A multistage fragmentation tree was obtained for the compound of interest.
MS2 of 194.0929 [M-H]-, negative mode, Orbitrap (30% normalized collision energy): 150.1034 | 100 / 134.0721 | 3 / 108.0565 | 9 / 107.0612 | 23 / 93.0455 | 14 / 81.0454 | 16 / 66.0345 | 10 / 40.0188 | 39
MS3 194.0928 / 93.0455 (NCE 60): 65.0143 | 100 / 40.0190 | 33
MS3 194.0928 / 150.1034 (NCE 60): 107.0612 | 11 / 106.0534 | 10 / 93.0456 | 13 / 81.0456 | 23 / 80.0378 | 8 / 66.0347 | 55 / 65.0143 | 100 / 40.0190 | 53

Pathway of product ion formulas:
C9H12N3O2-, minus C4H7NO2 gives C5H5N2-
C9H12N3O2-, minus CO2 gives C8H12N3-
1. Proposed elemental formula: C9H13N3O2
2. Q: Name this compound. 5-(1-methylpyrrolidin-2-yl)-1H-pyrazole-3-carboxylic acid
3. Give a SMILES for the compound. CN1CCCC1c1cc(C(=O)O)n[nH]1
